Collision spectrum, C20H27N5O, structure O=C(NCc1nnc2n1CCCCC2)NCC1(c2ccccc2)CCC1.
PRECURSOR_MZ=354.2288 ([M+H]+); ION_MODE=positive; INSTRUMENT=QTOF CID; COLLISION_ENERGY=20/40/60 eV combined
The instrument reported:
> 91.0547 3
> 96.0560 7
> 96.0815 4
> 138.1032 10
> 150.1034 100
> 167.1297 63
> 193.1089 95
> 326.1986 4
> 354.2306 88
